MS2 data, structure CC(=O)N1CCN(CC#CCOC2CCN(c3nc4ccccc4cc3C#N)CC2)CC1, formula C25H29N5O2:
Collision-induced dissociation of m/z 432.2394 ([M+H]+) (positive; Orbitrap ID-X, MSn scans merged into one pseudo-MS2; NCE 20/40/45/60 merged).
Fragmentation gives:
+++ (over 30%): 182.0713 [C11H8N3+] / 236.1183 [C15H14N3+] / 153.0447 [C10H5N2+] / 432.2395 [C25H30N5O2+]
++ (5 to 30%): 208.0871 [C13H10N3+] / 154.0399 / 155.0603 [C10H7N2+] / 171.0553 / 128.0494 [C9H6N+] / 100.0181 / 126.0338 [C9H4N+] / 137.1073 [C8H13N2+]
